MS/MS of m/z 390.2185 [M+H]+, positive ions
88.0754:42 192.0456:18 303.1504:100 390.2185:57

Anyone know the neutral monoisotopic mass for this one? 389.2115
Candidate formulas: C21H28FN3O3 (-0.6 ppm), C24H27N3O2 (+2.3 ppm), C16H32ClN7S (-4.2 ppm); 30 CHNOPSFCl formulas within 5 ppm
Molecular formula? C21H28FN3O3
Label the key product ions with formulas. 303.1504 C17H20FN2O2+; 192.0456 C10H7FNO2+; 88.0754 C4H10NO+
Detected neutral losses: C4H9NO (morpholine) to 303.1504
Candidate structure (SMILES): O=C1CCc2cc(C(=O)NCC3(N4CCOCC4)CCCCC3)c(F)cc2N1
Which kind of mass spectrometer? Orbitrap ID-X
Collision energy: NCE 20%
